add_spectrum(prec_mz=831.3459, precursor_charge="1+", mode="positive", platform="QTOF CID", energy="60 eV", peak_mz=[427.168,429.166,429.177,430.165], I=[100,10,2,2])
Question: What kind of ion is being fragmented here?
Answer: [2M+Na]+
Question: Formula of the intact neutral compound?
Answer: C21H26ClFN4O
